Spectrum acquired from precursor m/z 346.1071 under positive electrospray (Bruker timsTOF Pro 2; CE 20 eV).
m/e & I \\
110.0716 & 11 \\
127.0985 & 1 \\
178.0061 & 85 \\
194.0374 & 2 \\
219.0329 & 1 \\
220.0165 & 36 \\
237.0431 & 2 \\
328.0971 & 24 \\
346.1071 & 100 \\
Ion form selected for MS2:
[M+H]+
Assigned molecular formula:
C16H16ClN5O2
In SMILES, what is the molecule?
CCc1nc(CNC(=O)c2c(-c3ccccc3Cl)noc2C)n[nH]1
